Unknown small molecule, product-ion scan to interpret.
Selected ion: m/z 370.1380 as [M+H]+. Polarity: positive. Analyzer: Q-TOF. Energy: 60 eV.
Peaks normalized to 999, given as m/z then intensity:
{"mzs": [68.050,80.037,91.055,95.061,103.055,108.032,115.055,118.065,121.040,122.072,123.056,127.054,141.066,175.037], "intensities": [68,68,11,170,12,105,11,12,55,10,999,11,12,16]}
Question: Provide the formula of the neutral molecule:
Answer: C17H18F3N3O3
Question: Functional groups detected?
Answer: amide; benzene ring; morpholine; imidazole; trifluoromethyl
Question: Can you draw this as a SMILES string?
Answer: CCc1nc[nH]c1C(=O)N1CCOC(c2cccc(OC(F)(F)F)c2)C1
